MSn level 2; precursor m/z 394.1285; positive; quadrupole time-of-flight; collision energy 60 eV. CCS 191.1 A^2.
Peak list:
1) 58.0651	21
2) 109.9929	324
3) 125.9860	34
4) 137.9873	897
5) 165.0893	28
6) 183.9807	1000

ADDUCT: [M+H]+
NEUTRAL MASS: 393.1204
FORMULA: C17H20ClN5O4
GROUPS: amide; tertiary amine; nitro; benzene ring; piperidine; aryl chloride
SMILES: CN(C)Cc1nnc(C2CCCCN2C(=O)c2cc(Cl)cc([N+](=O)[O-])c2)o1
